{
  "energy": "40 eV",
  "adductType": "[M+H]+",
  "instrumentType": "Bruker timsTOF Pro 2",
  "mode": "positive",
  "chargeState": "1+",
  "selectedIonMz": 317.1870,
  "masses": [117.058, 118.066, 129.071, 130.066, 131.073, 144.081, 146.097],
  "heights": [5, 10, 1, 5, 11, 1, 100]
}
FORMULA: C18H24N2O3
SMILES: COC(=O)C1CCN(C(=O)CN2c3ccccc3CC2C)CC1
